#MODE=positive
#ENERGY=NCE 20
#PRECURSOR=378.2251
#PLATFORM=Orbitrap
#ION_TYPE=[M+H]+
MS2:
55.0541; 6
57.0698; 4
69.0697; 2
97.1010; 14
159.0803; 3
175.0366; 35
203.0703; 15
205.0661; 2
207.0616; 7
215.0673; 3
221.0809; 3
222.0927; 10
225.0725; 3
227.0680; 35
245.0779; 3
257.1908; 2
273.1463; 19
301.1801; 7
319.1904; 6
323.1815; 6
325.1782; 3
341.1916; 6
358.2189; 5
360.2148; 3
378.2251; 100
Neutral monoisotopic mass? 377.2178. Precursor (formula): C19H31F3NO3+. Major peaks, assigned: 273.1463 C15H20F3O+, 227.0680 C12H10F3O+, 175.0366 C8H6F3O+. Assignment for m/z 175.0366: C8H6F3O+. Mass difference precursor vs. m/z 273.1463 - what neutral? C4H11NO2. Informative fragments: 57.0698 = butyl cation. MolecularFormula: C19H30F3NO3. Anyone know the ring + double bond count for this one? 4. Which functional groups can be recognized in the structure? alcohol; primary amine; benzene ring; trifluoromethyl. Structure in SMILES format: CCCCCCCOc1ccc(CCC(N)(CO)CO)cc1C(F)(F)F. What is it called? Amiselimod.
